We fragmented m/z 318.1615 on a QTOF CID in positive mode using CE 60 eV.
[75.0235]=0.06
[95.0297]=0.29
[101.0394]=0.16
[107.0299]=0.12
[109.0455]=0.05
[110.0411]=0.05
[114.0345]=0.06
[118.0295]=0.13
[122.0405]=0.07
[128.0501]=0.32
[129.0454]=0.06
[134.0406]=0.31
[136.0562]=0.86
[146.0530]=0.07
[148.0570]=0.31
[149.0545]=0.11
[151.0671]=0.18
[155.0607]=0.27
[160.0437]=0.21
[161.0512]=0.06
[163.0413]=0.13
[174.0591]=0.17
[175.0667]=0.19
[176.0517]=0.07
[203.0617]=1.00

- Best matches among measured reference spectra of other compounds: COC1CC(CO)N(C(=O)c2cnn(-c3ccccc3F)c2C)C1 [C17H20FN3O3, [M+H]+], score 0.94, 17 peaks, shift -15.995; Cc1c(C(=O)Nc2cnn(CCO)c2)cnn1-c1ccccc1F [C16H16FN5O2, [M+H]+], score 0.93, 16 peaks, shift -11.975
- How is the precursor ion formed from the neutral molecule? [M+H]+
- Proposed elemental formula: C17H20FN3O2
- Which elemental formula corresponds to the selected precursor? C17H21FN3O2+
- Which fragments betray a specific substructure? 109.0455 = fluorobenzyl
- In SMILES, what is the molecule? Cc1c(C(=O)NCC2CCCOC2)cnn1-c1ccccc1F
